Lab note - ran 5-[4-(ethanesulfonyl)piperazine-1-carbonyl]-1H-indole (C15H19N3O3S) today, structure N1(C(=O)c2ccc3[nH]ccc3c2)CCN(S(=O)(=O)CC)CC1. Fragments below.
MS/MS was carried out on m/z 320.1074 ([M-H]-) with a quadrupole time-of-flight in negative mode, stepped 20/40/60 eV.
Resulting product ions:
115.0422:4 129.0578:4 169.0404:4[C10H5N2O-] 171.0565:10[C10H7N2O-] 183.0565:13[C11H7N2O-] 184.0640:10[C11H8N2O-] 226.0991:60[C13H12N3O-] 228.1144:2[C13H14N3O-] 320.1085:100[C15H18N3O3S-]
